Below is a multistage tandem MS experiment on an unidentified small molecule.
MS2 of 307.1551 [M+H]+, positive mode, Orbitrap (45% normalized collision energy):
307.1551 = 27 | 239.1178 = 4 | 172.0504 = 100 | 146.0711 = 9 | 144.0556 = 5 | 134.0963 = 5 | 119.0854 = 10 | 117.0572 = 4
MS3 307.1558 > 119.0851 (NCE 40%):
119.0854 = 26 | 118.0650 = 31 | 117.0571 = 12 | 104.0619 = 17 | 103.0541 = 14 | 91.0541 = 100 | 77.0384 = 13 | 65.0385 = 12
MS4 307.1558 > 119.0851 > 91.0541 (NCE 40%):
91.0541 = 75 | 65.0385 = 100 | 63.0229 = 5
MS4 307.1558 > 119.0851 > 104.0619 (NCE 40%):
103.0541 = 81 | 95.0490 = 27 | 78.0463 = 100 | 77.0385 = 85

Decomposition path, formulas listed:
C18H19N4O+ -(C9H8N4O)-> C9H11+ -(C2H4)-> C7H7+
C18H19N4O+ -(C9H8N4O)-> C9H11+ -(CH3)-> C8H8+
{"formula": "C18H18N4O", "smiles": "Cc1cc(C)c(NC(=O)c2ccc(-n3cccn3)nc2)c(C)c1"}
